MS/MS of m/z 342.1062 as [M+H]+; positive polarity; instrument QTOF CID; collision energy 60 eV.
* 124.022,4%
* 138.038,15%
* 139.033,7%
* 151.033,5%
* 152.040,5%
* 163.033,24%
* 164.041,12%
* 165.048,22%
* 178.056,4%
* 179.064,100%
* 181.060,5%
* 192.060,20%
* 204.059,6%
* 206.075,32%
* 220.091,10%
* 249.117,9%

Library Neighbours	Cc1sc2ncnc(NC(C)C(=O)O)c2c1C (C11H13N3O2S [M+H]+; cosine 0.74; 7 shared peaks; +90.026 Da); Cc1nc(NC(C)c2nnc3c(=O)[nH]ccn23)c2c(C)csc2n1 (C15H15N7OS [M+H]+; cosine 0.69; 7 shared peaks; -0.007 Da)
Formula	C13H19N5O2S2
Precursor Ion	C13H20N5O2S2+
Groups	sulfonamide, piperazine, thiophene, pyrimidine
Smiles	c12c(C)csc1nc(C)nc2N1CCN(S(=O)(=O)NC)CC1
